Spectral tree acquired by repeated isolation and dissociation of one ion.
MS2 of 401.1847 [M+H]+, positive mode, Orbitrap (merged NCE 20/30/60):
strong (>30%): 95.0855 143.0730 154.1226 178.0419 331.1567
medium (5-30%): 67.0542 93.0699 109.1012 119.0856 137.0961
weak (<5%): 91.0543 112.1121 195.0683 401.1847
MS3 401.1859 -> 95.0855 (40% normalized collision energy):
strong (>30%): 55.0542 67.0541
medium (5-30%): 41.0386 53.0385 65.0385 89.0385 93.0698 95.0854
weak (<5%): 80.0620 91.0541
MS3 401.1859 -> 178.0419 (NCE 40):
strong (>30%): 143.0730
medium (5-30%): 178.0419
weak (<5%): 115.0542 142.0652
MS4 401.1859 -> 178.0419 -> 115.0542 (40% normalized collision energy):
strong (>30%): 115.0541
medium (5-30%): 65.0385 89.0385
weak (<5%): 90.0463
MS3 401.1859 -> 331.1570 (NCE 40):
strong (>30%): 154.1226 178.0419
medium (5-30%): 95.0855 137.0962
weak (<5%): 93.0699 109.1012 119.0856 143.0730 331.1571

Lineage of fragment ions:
C20H26ClN6O+ -(C13H15ClN6O)-> C7H11+
C20H26ClN6O+ -(C10H17N5O)-> C10H9ClN+ -(CH2ClN)-> C9H7+
C20H26ClN6O+ -(CH2N4)-> C19H24ClN2O+
{"formula": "C20H25ClN6O", "class": "Indoles", "smiles": "O=C(CC1(Cn2cnnn2)CCCCC1)NCCc1c[nH]c2ccc(Cl)cc12"}
